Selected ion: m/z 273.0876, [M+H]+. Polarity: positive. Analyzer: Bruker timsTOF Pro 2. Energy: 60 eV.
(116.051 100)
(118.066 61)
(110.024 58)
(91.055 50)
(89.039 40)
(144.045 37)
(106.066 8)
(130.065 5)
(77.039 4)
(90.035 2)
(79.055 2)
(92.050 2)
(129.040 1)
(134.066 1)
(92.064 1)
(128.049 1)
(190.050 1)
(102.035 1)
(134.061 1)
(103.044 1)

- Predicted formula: C14H12N2O4
- Fragment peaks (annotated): 118.066 C8H8N+; 116.051 C8H6N+; 110.024 C5H4NO2+
- Key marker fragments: 91.055 = benzyl/tropylium; 77.039 = phenyl
- Groups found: carboxylic acid; amide; benzene ring
- Putative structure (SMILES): Cc1cc(C(=O)N2CC(C(=O)O)c3ccccc32)no1
